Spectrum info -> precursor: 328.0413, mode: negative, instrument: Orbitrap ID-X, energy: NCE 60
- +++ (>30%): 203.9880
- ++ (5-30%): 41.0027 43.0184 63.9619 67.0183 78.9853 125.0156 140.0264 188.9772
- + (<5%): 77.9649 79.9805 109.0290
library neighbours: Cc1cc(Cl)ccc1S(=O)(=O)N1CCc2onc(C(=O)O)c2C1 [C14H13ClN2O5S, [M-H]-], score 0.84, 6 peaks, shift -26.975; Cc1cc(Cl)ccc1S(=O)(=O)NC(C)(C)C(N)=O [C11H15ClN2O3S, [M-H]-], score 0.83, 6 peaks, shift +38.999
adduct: [M-H]-
neutral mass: 329.0489
formula: C14H16ClNO4S
precursor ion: C14H15ClNO4S-
fragments: 78.9853 CH3O2S-; 67.0183 C4H3O-; 63.9619 O2S-; 43.0184 C2H3O-; 41.0027 C2HO-
smiles: Cc1c(Cl)cccc1S(=O)(=O)NCCC(O)c1ccco1
